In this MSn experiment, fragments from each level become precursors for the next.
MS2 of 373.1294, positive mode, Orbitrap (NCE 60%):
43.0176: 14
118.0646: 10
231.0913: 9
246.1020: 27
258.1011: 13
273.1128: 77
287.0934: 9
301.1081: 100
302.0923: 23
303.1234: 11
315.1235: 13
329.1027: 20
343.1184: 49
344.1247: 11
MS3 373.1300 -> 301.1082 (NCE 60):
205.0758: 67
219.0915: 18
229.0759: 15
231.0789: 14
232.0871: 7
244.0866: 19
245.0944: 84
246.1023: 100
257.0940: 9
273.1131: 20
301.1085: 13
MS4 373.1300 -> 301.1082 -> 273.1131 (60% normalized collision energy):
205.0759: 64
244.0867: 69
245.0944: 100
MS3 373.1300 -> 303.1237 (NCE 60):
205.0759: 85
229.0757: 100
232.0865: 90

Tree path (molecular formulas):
C21H17N4O3+ -(C3H4O2)-> C18H13N4O+ -(CO)-> C17H13N4+
C21H17N4O3+ -(C3H2O2)-> C18H15N4O+
In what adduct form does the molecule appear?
[M+H]+
What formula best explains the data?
C21H16N4O3
Translate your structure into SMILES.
c1cccc(-n2nc(C)c3c(-c4ccco4)c4c(N)c(C(C)=O)oc4nc32)c1
